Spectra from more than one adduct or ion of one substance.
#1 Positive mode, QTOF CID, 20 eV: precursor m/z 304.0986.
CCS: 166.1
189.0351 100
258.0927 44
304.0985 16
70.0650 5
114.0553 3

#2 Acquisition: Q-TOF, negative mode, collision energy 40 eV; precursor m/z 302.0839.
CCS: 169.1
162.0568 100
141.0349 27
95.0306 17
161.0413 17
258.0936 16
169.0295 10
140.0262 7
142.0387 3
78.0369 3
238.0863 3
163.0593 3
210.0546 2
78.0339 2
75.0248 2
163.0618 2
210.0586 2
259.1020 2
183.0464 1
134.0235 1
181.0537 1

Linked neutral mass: 303.0913 from 304.0986 as [M+H]+, 303.0912 from 302.0839 as [M-H]-
Question: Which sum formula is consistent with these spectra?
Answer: C16H14FNO4
Question: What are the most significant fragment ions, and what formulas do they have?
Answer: from the [M+H]+ precursor, 258.0927 C15H13FNO2+, 189.0351 C11H6FO2+, 70.0650 C4H8N+
Question: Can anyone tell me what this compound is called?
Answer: 1-[5-(2-fluorophenyl)furan-2-carbonyl]pyrrolidine-2-carboxylic acid
Question: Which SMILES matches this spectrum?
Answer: O=C(O)C1CCCN1C(=O)c1ccc(-c2ccccc2F)o1
